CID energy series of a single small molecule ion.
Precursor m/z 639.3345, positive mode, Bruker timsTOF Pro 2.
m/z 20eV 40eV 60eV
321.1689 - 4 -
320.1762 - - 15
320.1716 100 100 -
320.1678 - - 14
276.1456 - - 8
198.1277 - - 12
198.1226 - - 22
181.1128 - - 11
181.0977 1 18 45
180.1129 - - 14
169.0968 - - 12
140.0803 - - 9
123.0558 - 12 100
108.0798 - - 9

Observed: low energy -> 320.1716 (C15H22N5O3+) base peak; high energy -> 123.0558 (C6H7N2O+) base peak.
adduct	[2M+H]+
formula	C15H21N5O3
smiles	c1(C)c(C(=O)NC2COCC2Oc2cnn(CC)c2)n[nH]c1C
name	N-[(3S,4S)-4-[(1-ethyl-1H-pyrazol-4-yl)oxy]oxolan-3-yl]-4,5-dimethyl-1H-pyrazole-3-carboxamide
